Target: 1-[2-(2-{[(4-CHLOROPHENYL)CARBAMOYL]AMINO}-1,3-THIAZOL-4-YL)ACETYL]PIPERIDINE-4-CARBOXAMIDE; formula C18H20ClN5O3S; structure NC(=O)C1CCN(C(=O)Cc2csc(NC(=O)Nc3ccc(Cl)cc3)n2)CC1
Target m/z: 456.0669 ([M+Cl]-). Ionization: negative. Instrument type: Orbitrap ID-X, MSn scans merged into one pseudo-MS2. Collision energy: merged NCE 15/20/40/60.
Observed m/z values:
57.975	39
71.991	5
138.997	18	C5H3N2OS-
194.093	12
199.054	4
240.081	5	C10H14N3O2S-
267.092	100	C11H15N4O2S-
420.090	22	C18H19ClN5O3S-
